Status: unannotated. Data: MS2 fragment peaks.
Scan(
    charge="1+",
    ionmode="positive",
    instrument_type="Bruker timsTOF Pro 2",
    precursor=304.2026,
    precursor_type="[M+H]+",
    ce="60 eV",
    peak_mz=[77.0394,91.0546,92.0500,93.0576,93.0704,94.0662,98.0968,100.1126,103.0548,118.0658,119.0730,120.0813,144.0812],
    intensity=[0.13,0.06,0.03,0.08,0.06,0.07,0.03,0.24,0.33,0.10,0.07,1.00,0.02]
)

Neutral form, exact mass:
303.1947
Calculated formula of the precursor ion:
C17H26N3O2+
Which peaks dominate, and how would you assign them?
120.0813 C8H10N+; 119.0730 C8H9N+; 118.0658 C8H8N+; 103.0548 C8H7+; 100.1126 C6H14N+; 94.0662 C6H8N+; 93.0576 C6H7N+; 77.0394 C6H5+
How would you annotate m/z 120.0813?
C8H10N+
Precursor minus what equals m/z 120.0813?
C9H16N2O2
Any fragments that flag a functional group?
91.0546 = benzyl/tropylium, 77.0394 = phenyl
What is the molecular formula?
C17H25N3O2
What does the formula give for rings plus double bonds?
7
What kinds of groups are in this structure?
amide; urea; benzene ring
Compound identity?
N-[1-(3-acetamidophenyl)ethyl]azepane-1-carboxamide
Top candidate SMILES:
c1c(NC(C)=O)cccc1C(C)NC(=O)N1CCCCCC1
